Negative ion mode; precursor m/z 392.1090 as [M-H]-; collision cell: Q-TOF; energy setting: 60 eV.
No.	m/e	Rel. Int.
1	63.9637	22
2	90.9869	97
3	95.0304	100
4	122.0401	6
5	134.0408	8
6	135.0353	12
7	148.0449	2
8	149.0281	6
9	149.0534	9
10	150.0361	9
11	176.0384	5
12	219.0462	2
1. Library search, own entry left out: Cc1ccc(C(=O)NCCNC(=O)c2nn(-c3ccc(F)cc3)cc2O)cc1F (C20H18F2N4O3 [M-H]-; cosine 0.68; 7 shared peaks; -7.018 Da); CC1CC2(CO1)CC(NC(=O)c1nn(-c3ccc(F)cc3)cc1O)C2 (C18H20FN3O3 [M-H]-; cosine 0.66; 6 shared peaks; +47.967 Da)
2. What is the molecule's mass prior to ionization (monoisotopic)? 393.1159
3. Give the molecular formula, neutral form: C18H20FN3O4S
4. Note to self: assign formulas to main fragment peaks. 95.0304 C6H4F-, 90.9869 C2H3O2S-, 63.9637 O2S-
5. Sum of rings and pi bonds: 10
6. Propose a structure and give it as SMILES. O=C(c1nn(-c2ccc(F)cc2)cc1O)N1CCC2(CCC2)S(=O)(=O)CC1
